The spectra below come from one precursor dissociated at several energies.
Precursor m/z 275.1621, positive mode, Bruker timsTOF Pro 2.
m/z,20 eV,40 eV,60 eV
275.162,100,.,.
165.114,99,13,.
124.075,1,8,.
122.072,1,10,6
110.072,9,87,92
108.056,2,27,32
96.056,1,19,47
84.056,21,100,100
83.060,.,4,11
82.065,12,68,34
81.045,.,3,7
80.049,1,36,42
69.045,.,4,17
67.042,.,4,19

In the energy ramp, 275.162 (C13H19N6O+) starts as the base peak and 84.056 (C3H6N3+) ends as it.
What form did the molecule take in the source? [M+H]+
For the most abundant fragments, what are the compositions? 165.114 C8H13N4+; 122.072 C6H8N3+; 110.072 C5H8N3+; 108.056 C5H6N3+; 96.056 C4H6N3+; 84.056 C3H6N3+; 83.060 C4H7N2+; 82.065 C5H8N+
Determine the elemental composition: C13H18N6O
Proposed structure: c1c[nH]c(N2CCN(Cc3noc(C4CC4)n3)CC2)n1
